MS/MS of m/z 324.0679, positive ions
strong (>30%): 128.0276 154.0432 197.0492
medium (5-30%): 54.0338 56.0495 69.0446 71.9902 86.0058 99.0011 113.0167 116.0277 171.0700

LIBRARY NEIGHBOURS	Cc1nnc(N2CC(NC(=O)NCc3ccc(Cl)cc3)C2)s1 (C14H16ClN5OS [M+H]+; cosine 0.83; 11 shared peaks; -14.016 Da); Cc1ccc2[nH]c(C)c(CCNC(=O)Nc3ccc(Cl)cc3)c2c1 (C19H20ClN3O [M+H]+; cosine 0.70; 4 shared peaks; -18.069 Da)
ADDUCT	[M+H]+
FORMULA	C13H14ClN5OS
SMILES	Cc1nnc(N2CC(NC(=O)Nc3cccc(Cl)c3)C2)s1
INSTRUMENT	Orbitrap ID-X
COLLISION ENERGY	NCE 60
